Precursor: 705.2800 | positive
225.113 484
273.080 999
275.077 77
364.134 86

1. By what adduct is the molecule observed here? [2M+Na]+
2. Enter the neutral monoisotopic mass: 341.1449
3. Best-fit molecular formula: C20H23NO2S
4. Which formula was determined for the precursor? C40H46N2NaO4S2+
5. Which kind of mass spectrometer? Bruker timsTOF Pro 2
6. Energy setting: 60 eV
7. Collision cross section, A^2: 258.2
